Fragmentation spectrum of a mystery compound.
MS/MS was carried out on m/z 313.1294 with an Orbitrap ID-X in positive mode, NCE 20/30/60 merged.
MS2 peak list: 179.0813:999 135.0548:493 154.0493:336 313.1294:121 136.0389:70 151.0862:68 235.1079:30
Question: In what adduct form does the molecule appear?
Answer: [M+H]+
Question: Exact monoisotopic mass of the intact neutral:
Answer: 312.1222
Question: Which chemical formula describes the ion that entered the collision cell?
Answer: C16H17N4O3+
Question: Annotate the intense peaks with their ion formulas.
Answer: 179.0813 C9H11N2O2+, 151.0862 C8H11N2O+, 136.0389 C7H6NO2+, 135.0548 C7H7N2O+
Question: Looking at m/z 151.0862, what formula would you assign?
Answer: C8H11N2O+
Question: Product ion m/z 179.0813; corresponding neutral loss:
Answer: C7H6N2O
Question: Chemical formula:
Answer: C16H16N4O3
Question: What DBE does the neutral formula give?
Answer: 11
Question: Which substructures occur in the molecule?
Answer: amide; pyridine; furan; pyrazole
Question: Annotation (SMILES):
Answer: Cn1cccc(C(=O)NCCn2cc(-c3ccco3)cn2)c1=O
